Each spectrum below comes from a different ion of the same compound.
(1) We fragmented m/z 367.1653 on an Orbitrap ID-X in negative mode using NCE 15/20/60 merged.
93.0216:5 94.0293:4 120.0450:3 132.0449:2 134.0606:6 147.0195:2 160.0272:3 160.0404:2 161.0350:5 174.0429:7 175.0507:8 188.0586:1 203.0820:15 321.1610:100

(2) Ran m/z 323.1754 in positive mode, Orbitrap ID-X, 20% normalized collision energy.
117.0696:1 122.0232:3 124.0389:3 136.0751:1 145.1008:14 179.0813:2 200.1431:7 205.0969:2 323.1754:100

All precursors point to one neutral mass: 322.1671 from 367.1653 as [M+HCOO]-; 322.1681 from 323.1754 as [M+H]+.
Which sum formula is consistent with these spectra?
C20H22N2O2
Which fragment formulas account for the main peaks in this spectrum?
from the [M+H]+ precursor, 200.1431 C14H18N+; 145.1008 C11H13+; 124.0389 C6H6NO2+; 122.0232 C6H4NO2+
Output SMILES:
Cc1ccccc1C1CC(N(C(=O)c2cncc(O)c2)C2CC2)C1
